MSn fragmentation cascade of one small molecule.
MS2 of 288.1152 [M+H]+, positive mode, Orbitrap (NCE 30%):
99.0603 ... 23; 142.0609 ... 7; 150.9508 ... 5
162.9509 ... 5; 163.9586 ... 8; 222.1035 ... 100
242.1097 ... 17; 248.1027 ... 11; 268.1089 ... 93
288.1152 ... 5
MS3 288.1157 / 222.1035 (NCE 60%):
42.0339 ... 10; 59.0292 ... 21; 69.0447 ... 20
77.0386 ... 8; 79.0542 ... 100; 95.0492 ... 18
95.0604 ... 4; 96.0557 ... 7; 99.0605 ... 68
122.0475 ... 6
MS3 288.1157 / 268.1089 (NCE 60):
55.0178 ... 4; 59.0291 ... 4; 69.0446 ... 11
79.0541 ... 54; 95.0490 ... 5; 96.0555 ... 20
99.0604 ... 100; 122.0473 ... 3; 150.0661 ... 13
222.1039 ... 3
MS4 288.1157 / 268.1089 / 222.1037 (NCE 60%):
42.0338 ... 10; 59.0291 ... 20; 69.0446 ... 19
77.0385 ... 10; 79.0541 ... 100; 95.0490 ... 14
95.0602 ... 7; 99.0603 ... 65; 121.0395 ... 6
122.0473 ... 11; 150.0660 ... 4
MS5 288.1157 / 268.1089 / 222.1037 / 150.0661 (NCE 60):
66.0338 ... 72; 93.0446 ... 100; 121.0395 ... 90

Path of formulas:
C12H16F2N3O3+, minus CH3FO2 gives C11H13FN3O+
C12H16F2N3O3+, minus FH gives C12H15FN3O3+, minus CH2O2 gives C11H13FN3O+, minus C4H5F gives C7H8N3O+
Molecular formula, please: C12H15F2N3O3. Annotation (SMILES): O=C(O)Cn1cc(NC(=O)C2CCC(F)(F)CC2)cn1.
